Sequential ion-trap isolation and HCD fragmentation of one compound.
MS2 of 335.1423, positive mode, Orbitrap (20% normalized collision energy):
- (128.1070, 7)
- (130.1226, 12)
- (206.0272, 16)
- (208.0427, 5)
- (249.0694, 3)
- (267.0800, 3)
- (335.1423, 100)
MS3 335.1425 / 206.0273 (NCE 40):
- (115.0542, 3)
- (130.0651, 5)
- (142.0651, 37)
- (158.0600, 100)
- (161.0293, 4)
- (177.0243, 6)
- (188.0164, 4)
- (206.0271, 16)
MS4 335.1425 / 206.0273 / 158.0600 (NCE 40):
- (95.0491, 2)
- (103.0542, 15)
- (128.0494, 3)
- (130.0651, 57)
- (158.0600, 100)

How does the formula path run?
C17H23N2O3S+, minus C7H15NO gives C10H8NO2S+, minus OS gives C10H8NO+
1. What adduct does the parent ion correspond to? [M+H]+
2. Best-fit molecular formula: C17H22N2O3S
3. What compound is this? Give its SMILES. CCC1(C)COCCN1S(=O)(=O)c1c(C)ccc2ncccc12
